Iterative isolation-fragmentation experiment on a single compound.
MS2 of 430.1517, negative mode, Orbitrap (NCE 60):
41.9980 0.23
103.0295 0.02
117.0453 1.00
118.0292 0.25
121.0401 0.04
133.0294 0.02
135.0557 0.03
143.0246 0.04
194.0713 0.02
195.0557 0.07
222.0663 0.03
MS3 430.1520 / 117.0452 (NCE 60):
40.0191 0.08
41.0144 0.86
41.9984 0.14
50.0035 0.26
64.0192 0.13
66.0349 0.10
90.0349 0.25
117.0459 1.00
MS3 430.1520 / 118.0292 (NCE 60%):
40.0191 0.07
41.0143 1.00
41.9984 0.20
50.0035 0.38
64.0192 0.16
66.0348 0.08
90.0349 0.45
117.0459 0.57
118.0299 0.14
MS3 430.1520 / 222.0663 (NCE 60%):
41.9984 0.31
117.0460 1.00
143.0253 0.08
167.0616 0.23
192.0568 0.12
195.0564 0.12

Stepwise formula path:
C23H20N5O4-, minus C16H15N3O4 gives C7H5N2-
C23H20N5O4-, minus C16H16N4O3 gives C7H4NO-
C23H20N5O4-, minus C10H12N2O3 gives C13H8N3O-
1. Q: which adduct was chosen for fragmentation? [M-H]-
2. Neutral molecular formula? C23H21N5O4
3. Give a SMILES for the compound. COc1ccccc1C=NNC(=O)c1cccc(C(=O)NN=Cc2ccccc2OC)n1
